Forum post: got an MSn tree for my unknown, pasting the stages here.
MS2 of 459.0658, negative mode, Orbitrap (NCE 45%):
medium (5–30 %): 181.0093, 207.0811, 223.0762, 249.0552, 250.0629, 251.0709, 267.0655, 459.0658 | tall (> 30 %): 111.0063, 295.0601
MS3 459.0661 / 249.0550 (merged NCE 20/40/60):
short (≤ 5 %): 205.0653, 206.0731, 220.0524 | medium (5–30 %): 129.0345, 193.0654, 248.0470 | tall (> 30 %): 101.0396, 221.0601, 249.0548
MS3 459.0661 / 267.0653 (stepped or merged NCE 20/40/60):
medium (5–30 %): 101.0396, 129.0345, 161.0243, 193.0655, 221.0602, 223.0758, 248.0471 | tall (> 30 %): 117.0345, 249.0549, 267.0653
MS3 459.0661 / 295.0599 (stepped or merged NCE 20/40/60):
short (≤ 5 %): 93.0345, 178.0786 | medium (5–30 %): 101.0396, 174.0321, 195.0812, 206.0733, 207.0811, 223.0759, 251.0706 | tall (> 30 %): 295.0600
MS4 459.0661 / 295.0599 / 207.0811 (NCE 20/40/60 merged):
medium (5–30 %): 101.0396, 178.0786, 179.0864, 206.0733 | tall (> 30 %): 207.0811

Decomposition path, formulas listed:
C21H13F6O5-, minus C10H4F2O3 gives C11H9F4O2-
- Anyone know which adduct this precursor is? [M-H]-
- Formula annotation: C21H14F6O5
- What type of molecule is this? Phenylpropanoids and polyketides > Coumarins and derivatives > Hydroxycoumarins
- Annotation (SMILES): CC(OC(=O)c1ccc(Cc2c(O)c3ccccc3oc2=O)cc1)(C(F)(F)F)C(F)(F)F
- Identity: Tecarfarin
